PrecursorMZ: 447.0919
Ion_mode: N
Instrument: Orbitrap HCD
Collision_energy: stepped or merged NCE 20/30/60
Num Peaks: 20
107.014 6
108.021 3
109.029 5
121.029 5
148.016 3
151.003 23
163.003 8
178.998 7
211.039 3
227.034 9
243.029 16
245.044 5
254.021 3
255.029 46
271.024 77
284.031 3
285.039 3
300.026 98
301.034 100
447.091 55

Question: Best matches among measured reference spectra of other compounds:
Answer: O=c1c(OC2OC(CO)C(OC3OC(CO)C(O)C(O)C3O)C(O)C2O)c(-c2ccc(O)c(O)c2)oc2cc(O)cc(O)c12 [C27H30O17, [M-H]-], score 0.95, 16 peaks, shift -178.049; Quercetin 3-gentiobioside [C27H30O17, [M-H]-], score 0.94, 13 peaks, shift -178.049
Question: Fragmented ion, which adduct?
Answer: [M-H]-
Question: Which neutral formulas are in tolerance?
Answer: C20H19Cl2FN6O (+2.3 ppm), C19H19F3O9 (+2.4 ppm), C21H20O11 (-3.1 ppm), C16H17FN10OS2 (-4.6 ppm); 175 CHNOPSFCl formulas within 5 ppm
Question: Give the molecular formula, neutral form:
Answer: C21H20O11
Question: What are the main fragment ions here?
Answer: 301.034 C15H9O7-, 300.026 C15H8O7-, 271.024 C14H7O6-, 255.029 C14H7O5-, 243.029 C13H7O5-, 163.003 C8H3O4-, 151.003 C7H3O4-, 107.014 C6H3O2-
Question: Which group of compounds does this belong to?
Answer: Flavonoids / Flavonoid glycosides
Question: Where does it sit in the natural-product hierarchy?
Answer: Shikimates and Phenylpropanoids; Flavonoids
Question: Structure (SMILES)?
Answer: C1(O)C(O)C(C)OC(Oc2c(-c3ccc(O)c(O)c3)oc3cc(O)cc(O)c3c2=O)C1O
Question: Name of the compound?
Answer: quercitrin
Question: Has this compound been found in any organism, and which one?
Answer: Hypericum perforatum, Malus pumila, Malus domestica, Hypericum maculatum, among others
